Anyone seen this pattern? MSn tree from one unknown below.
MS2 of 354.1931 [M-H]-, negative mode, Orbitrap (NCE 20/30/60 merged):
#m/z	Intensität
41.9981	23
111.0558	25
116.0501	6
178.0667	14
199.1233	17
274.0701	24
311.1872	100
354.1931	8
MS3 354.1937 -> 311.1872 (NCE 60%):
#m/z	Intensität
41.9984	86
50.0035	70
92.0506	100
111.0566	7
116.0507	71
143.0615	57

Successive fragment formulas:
C19H24N5O2- -(CHNO)-> C18H23N4O-
1. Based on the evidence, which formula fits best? C19H25N5O2
2. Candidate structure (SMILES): CC(C)(C)c1nn(-c2ccccc2)cc1C(=O)NC1CCN(C(N)=O)C1
